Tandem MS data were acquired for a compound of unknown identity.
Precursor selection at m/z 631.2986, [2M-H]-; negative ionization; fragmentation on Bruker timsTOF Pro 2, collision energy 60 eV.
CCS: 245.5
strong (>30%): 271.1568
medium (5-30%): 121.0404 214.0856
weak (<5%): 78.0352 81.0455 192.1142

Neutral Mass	316.1535
Precursor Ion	C32H39N8O6-
Fragments	271.1568 C15H19N4O-; 121.0404 C6H5N2O-; 78.0352 C5H4N-
Formula	C16H20N4O3
Groups	carboxylic acid; amide; pyridine; pyrazole
Name	6-{[2,2-dimethyl-1-(1-methyl-1H-pyrazol-4-yl)propyl]carbamoyl}pyridine-2-carboxylic acid
Smiles	Cn1cc(C(NC(=O)c2cccc(C(=O)O)n2)C(C)(C)C)cn1
